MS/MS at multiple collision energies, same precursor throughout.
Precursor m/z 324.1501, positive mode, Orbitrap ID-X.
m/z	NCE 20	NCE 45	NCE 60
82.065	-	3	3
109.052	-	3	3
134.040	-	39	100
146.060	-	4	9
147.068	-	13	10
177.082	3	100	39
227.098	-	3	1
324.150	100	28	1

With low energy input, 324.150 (C19H19FN3O+) is the prominent product ion; with high energy input, 134.040 (C8H5FN+) is.
adduct: [M+H]+
fragments: 177.082 C10H10FN2+; 147.068 C9H9NO+; 134.040 C8H5FN+
formula: C19H18FN3O
smiles: N#Cc1ccc(CN2CC3CC(C2)c2cccc(=O)n2C3)c(F)c1
